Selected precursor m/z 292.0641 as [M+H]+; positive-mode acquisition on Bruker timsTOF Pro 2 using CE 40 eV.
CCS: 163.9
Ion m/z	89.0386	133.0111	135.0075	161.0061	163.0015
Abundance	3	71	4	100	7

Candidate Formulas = C14H13NO4S (+1.0 ppm), C8H19Cl2N3O2S (-2.3 ppm), C15H9N5S (-3.6 ppm), C6H18ClN5O2S2 (-7.6 ppm); 47 CHNOPSFCl formulas within 10 ppm
Formula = C14H13NO4S
Precursor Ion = C14H14NO4S+
Name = 4-(1-benzothiophene-5-carbonyl)morpholine-3-carboxylic acid
Smiles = O=C(O)C1COCCN1C(=O)c1ccc2sccc2c1
